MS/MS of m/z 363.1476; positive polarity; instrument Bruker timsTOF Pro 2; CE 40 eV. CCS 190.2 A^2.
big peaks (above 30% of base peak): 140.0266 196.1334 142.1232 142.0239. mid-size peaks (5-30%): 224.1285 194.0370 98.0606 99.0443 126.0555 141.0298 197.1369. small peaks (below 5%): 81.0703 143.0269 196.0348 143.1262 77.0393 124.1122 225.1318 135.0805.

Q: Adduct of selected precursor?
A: [M+H]+
Q: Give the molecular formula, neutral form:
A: C19H23ClN2O3
Q: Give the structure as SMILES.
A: O=C1CC(C(=O)N2CCOC3CCCCC32)CN1c1ccc(Cl)cc1
